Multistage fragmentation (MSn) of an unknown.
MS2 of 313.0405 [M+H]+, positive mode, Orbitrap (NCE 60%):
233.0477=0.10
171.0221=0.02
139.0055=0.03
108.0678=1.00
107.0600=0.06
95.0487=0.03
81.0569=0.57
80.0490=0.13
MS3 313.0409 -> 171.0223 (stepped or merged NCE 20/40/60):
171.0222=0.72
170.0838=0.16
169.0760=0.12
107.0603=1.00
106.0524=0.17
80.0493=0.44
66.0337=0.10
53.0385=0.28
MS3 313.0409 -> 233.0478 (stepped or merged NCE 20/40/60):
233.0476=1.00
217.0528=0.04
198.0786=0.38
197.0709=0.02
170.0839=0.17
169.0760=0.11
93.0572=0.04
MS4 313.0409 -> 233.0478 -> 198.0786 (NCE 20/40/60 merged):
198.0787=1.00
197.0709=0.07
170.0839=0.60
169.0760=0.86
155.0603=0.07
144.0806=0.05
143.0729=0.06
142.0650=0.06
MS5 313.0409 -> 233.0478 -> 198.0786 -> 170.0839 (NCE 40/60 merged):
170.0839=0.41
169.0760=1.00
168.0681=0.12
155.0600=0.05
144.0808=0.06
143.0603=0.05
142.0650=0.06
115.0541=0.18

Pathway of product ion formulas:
C13H14ClN2O3S+ -(C7H7ClO)-> C6H7N2O2S+
Formula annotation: C13H13ClN2O3S
Identify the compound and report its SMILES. COc1ccc(Cl)cc1S(=O)(=O)Nc1ccnc(C)c1
